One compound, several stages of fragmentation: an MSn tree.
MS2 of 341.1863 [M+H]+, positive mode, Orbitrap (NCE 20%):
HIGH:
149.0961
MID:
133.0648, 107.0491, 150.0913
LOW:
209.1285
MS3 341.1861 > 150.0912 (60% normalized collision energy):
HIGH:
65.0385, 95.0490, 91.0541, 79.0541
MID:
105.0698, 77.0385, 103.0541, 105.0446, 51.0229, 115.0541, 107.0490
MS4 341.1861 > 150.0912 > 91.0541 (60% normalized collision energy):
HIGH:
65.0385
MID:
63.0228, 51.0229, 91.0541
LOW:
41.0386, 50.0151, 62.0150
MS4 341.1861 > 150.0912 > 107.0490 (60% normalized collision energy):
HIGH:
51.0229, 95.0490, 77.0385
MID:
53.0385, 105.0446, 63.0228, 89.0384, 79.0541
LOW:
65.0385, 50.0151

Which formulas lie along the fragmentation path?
C20H25N2O3+ -(C11H13NO2)-> C9H12NO+ -(C2H5NO)-> C7H7+
C20H25N2O3+ -(C11H13NO2)-> C9H12NO+ -(C2H5N)-> C7H7O+
Molecular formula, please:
C20H24N2O3
Which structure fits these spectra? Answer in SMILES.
CC(C)Oc1ccccc1CNC(=O)NC1c2ccccc2CC1O
